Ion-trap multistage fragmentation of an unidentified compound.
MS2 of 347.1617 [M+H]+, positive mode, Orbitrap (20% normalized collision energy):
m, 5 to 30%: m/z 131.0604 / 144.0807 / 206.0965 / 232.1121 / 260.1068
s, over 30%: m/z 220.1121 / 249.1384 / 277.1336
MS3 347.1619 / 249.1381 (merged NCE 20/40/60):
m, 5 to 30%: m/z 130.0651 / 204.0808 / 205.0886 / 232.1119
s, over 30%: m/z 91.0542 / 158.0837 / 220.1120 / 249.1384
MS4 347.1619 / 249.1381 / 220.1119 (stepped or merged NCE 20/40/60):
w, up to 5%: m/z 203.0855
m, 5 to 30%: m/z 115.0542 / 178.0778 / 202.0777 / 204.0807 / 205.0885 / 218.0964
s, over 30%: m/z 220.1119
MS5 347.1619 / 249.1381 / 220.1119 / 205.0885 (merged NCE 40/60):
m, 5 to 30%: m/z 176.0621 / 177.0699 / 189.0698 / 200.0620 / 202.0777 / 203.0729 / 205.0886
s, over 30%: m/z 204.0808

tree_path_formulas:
C19H19N6O+, minus C2H2N4O gives C17H17N2+, minus CH3N gives C16H14N+, minus CH3 gives C15H11N+
Molecular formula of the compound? C19H18N6O. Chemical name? EiM08-18158. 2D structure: O=C(NCCc1c[nH]c2ccccc12)C(c1ccccc1)n1cnnn1.
